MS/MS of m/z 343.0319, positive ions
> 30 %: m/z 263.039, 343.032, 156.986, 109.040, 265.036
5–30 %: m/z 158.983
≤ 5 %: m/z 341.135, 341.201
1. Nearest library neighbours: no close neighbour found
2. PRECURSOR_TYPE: [M+H]+
3. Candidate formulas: C14H12ClFN2O3S (+1.5 ppm), C25H7Cl (+2.9 ppm), C11H19Cl2F3S2 (-3.2 ppm), C10H11FO12 (+3.4 ppm), C12H5F3N4O5 (+10.0 ppm); 142 CHNOPSFCl formulas within 10 ppm
4. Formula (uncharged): C14H12ClFN2O3S
5. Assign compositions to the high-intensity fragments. 263.039 C13H9ClFN2O+
6. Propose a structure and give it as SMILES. CS(=O)(=O)Nc1ccc(NC(=O)c2ccc(Cl)cc2F)cc1
7. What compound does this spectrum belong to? 4-chloro-2-fluoro-N-(4-methanesulfonamidophenyl)benzamide
8. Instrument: Bruker timsTOF Pro 2
9. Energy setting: 20 eV
10. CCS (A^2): 180.5
